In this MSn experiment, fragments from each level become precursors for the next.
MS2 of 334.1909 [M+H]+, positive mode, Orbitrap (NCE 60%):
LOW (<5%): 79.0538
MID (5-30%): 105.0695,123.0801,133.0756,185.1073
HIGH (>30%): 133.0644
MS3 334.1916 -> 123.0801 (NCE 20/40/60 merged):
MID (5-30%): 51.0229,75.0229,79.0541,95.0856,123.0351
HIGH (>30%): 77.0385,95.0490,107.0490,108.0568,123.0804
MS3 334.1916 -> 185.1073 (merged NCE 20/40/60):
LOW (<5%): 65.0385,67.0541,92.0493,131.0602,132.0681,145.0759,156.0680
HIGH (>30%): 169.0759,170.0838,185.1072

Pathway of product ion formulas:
C21H24N3O+ -(C9H11NO)-> C12H13N2+
formula	C21H23N3O
smiles	c1ccc2nc(C3CCCN(C(=O)c4ccc(C)c(C)c4)C3)[nH]c2c1
